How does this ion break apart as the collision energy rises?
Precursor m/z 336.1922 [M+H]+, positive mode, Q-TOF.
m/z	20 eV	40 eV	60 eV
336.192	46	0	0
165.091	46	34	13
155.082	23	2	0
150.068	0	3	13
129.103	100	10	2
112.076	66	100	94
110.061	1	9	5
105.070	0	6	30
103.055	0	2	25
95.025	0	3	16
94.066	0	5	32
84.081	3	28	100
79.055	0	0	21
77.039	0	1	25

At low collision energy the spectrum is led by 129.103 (C6H13N2O+); at high energy, 84.081 (C5H10N+) takes over.
1. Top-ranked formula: C17H25N3O4
2. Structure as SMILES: COc1ccc(CCNC(=O)N2CCC(C(N)=O)CC2)c(OC)c1
3. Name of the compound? N1-[2-(2,4-dimethoxyphenyl)ethyl]piperidine-1,4-dicarboxamide
